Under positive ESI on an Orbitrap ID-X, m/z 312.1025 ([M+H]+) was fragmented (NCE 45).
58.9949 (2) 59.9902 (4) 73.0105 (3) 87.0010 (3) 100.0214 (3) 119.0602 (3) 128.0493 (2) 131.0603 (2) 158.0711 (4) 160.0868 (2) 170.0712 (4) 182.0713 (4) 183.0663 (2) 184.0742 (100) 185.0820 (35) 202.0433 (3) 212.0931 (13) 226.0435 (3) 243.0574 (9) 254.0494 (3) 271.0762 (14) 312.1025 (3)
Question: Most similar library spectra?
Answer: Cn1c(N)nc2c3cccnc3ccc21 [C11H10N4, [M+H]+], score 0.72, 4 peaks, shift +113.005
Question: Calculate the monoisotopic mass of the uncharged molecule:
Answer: 311.0953
Question: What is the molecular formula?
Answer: C14H13N7S
Question: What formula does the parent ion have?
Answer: C14H14N7S+
Question: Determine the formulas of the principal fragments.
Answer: 271.0762 C12H11N6S+; 243.0574 C11H9N5S+; 158.0711 C9H8N3+
Question: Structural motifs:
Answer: thioether; benzene ring; pyrazole
Question: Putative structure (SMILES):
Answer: CC1=Nn2c(nnc2-c2cnn(-c3ccccc3)c2N)SC1
